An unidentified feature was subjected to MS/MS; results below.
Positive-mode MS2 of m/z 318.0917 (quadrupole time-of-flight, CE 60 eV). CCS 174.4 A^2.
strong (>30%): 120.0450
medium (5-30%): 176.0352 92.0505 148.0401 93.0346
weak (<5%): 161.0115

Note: [M+H]+ assumed; M = 318.0917 - 1.0073 = 317.0844 Da.
formula_candidates=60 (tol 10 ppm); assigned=C15H15N3O3S; error=+3.2 ppm; rdbe=10
Major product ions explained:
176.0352 C9H6NO3+, loss of C6H10N2S
161.0115 C8H3NO3+, loss of C7H13N2S
148.0401 C8H6NO2+, loss of C7H10N2OS
120.0450 C7H6NO+, loss of C8H10N2O2S
92.0505 C6H6N+, loss of C9H10N2O3S
Bond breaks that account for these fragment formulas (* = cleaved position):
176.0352 *C(=O)c1cccc2c1oc(=O)n2C
161.0115 *C(=O)c1cccc2c1oc(=O)n2*
148.0401 *c1cccc2c1oc(=O)n2C
Answer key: 3-methyl-2-oxo-N-(4-propyl-1,3-thiazol-2-yl)-2,3-dihydro-1,3-benzoxazole-7-carboxamide (C15H15N3O3S); SMILES CCCc1csc(NC(=O)c2cccc3c2oc(=O)n3C)n1
